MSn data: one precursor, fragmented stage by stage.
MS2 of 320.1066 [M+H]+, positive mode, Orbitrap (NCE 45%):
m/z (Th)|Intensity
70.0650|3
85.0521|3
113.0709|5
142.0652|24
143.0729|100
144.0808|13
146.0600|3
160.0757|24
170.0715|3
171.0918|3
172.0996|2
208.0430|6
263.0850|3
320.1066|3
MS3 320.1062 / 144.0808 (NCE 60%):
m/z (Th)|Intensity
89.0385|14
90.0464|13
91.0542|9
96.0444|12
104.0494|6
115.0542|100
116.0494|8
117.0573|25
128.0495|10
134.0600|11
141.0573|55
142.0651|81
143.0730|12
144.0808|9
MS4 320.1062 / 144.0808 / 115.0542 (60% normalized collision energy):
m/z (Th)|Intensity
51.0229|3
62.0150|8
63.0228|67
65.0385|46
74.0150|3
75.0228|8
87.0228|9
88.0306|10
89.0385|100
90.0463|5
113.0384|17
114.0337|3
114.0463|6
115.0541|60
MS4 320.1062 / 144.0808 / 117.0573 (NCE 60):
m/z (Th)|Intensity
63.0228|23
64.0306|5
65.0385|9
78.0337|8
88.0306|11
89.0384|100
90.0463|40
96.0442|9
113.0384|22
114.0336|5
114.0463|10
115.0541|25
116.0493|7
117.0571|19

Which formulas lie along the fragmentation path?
C15H18N3O3S+, minus C5H8N2O3S gives C10H10N+, minus CH3N gives C9H7+
C15H18N3O3S+, minus C5H8N2O3S gives C10H10N+, minus C2H3 gives C8H7N+
FORMULA	C15H17N3O3S
SMILES	Cc1ccc(S(=O)(=O)N(C)C2CCNC2=O)c2cccnc12
NAME	N,8-dimethyl-N-(2-oxopyrrolidin-3-yl)quinoline-5-sulfonamide
